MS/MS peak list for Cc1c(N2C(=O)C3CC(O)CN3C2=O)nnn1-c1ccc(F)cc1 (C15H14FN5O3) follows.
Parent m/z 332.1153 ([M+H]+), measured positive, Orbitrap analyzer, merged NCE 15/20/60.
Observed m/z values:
Major (> 30 %): 136.056	148.056	219.068	332.115 | Moderate (5–30 %): 68.049	86.060	163.067	176.038
